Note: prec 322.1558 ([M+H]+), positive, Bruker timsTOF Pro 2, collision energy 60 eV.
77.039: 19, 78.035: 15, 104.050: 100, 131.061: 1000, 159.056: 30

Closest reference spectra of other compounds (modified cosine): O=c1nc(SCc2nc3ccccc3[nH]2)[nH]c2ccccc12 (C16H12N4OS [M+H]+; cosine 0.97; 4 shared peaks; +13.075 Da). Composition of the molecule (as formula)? C19H19N3O2. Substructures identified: amide; benzene ring; pyridine. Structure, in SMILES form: Cc1ccc2c(c1)N(C(=O)Cc1c[nH]c3ncccc13)CC(C)O2.
